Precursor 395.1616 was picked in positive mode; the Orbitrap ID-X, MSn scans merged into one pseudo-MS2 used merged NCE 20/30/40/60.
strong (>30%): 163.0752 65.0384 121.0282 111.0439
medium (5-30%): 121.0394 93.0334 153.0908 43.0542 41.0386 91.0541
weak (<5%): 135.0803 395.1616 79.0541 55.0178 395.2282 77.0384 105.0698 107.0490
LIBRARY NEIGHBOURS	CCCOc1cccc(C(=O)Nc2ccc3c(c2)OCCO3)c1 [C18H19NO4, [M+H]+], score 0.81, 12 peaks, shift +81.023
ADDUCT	[M+H]+
NEUTRAL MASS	394.1529
CANDIDATE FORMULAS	C12H20F6N6O2 (-2.2 ppm), C13H24FN6O5P (+3.4 ppm), C22H22N2O5 (+3.7 ppm); 64 CHNOPSFCl formulas within 5 ppm
FORMULA	C22H22N2O5
FRAGMENTS	163.0752 C10H11O2+; 121.0282 C7H5O2+; 65.0384 C5H5+
GROUPS	amide, methoxy, benzene ring, furan
SMILES	CCCOc1cccc(C(=O)Nc2cc(NC(=O)c3ccco3)ccc2OC)c1
